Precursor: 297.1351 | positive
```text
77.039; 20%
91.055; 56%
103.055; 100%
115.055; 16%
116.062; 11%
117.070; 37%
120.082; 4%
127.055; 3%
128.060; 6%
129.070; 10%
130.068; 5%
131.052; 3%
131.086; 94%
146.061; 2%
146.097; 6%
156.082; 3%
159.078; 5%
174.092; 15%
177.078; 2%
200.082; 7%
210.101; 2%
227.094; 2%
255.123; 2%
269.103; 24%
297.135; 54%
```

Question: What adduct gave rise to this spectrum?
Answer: [M+H]+
Question: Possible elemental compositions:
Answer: C16H16N4O2 (+1.7 ppm), C8H17F5N4O2 (+2.2 ppm), C11H16F4N4O (+6.1 ppm), C8H21ClN8S (-6.8 ppm); 29 CHNOPSFCl formulas within 10 ppm
Question: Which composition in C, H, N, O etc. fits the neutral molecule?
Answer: C16H16N4O2
Question: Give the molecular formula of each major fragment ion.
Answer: 269.103 C14H13N4O2+; 131.086 C10H11+; 117.070 C9H9+; 116.062 C9H8+; 115.055 C9H7+; 103.055 C8H7+; 91.055 C7H7+; 77.039 C6H5+
Question: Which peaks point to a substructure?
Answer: 77.039 = phenyl
Question: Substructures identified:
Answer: benzene ring
Question: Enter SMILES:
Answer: Cc1nc(Cc2noc(C3(c4ccccc4)CCC3)n2)no1
Question: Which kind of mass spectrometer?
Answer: Bruker timsTOF Pro 2
Question: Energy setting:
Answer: 20/40/60 eV combined
Question: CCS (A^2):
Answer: 165.2
